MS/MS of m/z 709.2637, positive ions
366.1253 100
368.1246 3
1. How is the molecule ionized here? [2M+Na]+
2. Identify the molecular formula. C18H21N3O2S
3. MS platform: Bruker timsTOF Pro 2
4. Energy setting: 20 eV
5. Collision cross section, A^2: 259.6
